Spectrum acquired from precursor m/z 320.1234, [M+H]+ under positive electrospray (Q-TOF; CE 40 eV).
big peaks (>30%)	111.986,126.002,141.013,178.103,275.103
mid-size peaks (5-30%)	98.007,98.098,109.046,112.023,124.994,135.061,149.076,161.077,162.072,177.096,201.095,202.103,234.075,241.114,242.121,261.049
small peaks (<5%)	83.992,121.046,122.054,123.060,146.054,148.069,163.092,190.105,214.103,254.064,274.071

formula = C16H18FN3OS
groups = amide; primary amine; benzene ring; pyrrolidine; thiazole; aryl fluoride
smiles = CC1CC(c2ccc(F)cc2)CN1C(=O)c1csc(CN)n1
name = 1-{4-[4-(4-fluorophenyl)-2-methylpyrrolidine-1-carbonyl]-1,3-thiazol-2-yl}methanamine
